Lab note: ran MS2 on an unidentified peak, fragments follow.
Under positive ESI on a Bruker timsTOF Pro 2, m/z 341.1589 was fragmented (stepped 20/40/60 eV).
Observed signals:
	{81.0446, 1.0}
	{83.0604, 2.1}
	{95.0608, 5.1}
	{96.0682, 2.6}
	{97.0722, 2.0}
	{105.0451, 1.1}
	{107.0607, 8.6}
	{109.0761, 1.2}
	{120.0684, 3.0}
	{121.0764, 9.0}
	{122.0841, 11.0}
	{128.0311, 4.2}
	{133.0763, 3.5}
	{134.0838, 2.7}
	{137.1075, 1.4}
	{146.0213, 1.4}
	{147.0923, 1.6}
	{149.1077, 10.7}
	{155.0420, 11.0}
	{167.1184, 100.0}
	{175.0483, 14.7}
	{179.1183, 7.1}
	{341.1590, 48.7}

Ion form [M+H]+; neutral M computed as 341.1589 - 1.0073 = 340.1516.
For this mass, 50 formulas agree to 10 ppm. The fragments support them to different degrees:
C11H17FN10O2 -1.1 ppm, 92%
C16H19F3N4O +1.6 ppm, 99%
C14H16N10O +2.3 ppm, 92%
C13H20N6O5 +6.2 ppm, 92%
Best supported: C16H19F3N4O, mass error +1.6 ppm, RDBE 8.
Here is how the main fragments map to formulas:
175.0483 C7H6F3N2+, loss of C9H14N2O
167.1184 C9H15N2O+, loss of C7H5F3N2
155.0420 C7H5F2N2+, loss of C9H15FN2O
149.1077 C9H13N2+, loss of C7H7F3N2O
122.0841 C7H10N2+, loss of C9H10F3N2O
121.0764 C7H9N2+, loss of C9H11F3N2O
107.0607 C6H7N2+, loss of C10H13F3N2O
Structure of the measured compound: N-{[(2R,3S)-2-(1-methyl-1H-imidazol-2-yl)oxan-3-yl]methyl}-6-(trifluoromethyl)pyridin-2-amine, C16H19F3N4O, Cn1ccnc1C1OCCCC1CNc1cccc(C(F)(F)F)n1.
Stereochemistry: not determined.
